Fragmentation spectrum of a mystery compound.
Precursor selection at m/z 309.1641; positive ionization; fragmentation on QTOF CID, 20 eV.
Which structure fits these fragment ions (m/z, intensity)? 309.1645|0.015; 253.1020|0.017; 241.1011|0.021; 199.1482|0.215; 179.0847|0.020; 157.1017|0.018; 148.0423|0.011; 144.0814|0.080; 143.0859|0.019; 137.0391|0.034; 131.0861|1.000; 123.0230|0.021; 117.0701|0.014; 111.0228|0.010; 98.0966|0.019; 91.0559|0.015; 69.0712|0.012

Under [M+H]+, neutral M equals 309.1641 - 1.0073 = 308.1568 Da.
Of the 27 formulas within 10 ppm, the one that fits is C16H24N2O2S (+3.2 ppm, RDBE 6).
The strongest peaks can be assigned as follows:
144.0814 C10H10N+, loss of C6H15NO2S
131.0861 C10H11+, loss of C6H14N2O2S
Correct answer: c1ccc2c(c1)CCC(NS(=O)(=O)N(C)C(C)C1CC1)C2 with formula C16H24N2O2S
